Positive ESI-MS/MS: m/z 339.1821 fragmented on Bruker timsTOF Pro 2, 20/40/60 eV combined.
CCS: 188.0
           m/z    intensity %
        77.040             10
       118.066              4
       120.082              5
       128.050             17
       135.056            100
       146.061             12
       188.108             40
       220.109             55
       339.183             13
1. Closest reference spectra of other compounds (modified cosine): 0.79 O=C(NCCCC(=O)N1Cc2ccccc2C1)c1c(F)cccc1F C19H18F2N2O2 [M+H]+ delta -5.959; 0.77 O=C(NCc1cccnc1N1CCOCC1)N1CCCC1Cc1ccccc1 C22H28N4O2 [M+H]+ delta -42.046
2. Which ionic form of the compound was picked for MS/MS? [M+H]+
3. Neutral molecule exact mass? 338.1743
4. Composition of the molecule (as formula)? C19H22N4O2
5. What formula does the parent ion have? C19H23N4O2+
6. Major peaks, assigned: 220.109 C11H14N3O2+; 188.108 C12H14NO+; 135.056 C7H7N2O+
7. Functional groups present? amide, benzene ring, pyrazole
8. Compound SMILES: O=C(NCCCC(=O)N1CCc2ccccc21)c1cc(C2CC2)[nH]n1
